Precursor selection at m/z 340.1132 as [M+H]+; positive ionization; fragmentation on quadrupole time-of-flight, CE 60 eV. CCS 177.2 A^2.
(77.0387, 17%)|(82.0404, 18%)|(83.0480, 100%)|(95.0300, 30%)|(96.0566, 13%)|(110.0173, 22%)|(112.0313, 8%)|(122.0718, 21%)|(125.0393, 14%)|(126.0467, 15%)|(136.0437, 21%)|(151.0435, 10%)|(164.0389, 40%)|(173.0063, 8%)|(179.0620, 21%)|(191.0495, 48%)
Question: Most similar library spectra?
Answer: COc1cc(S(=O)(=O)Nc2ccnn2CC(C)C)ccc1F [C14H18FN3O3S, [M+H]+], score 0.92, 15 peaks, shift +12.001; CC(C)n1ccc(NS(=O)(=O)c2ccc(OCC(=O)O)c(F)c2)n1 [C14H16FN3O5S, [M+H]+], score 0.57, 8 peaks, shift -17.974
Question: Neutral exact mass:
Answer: 339.1053
Question: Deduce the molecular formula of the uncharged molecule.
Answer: C15H18FN3O3S
Question: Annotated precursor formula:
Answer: C15H19FN3O3S+
Question: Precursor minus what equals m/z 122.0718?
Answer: C9H11FO3S
Question: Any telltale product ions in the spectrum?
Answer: 77.0387 = phenyl
Question: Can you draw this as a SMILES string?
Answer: COc1cc(S(=O)(=O)Nc2ccnn2C(C)C2CC2)ccc1F
